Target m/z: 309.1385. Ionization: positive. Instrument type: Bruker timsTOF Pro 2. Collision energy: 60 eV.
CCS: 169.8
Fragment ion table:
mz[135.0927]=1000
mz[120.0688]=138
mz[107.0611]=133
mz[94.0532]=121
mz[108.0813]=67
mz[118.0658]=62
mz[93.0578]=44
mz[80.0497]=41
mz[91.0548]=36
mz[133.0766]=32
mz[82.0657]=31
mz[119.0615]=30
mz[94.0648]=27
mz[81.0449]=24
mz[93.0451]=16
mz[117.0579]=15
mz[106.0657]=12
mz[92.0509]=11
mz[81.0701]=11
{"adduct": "[M+H]+", "formula": "C14H20N4O2S", "smiles": "CN(Cc1cn2c(n1)CCCC2)S(=O)(=O)CC1(C#N)CC1"}
